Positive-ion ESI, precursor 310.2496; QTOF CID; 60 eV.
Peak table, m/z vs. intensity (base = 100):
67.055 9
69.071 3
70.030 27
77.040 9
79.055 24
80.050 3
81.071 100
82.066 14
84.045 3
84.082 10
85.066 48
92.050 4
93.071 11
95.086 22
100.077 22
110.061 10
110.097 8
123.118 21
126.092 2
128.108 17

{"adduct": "[M+H]+", "formula": "C17H31N3O2", "groups": "secondary amine, urea, piperidine, morpholine", "smiles": "CC1(C)CC(NC(=O)N2CCOC3(CCC3)C2)CC(C)(C)N1"}
